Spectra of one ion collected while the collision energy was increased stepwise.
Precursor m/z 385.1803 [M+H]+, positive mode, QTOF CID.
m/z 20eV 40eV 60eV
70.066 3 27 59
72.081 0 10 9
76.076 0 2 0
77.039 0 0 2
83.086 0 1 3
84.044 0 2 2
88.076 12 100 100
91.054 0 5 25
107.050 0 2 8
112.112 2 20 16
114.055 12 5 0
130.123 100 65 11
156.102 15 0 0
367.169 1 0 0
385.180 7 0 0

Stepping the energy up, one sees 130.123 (C7H16NO+) lose its lead to 88.076 (C4H10NO+).
Give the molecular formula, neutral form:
C18H28N2O5S
Top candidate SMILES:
COCCS(=O)(=O)c1ccc(CNC(=O)N2CCC(C)OC(C)C2)cc1
